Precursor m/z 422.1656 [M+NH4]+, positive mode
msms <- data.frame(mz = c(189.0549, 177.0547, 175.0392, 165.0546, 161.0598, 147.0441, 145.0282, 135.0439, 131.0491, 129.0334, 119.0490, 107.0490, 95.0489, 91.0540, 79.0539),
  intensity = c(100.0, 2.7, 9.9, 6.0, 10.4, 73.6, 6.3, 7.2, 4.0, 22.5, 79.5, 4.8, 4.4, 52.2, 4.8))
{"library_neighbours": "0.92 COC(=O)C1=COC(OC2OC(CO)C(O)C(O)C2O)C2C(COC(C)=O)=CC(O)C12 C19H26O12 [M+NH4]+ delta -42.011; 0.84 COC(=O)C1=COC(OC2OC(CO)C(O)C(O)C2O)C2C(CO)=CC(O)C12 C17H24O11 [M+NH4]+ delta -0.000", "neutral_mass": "404.1319", "formula": "C17H24O11", "class": "Lipids and lipid-like molecules > Prenol lipids > Terpene glycosides", "np_class": "Terpenoids / Monoterpenoids", "name": "Theviridoside", "smiles": "C(=O)(OC)C1=COC(OC2OC(CO)C(O)C(O)C2O)C2C(CO)=CCC12O", "main_family": "Apocynaceae", "instrument": "Orbitrap ID-X", "collision_energy": "60% (normalized)"}
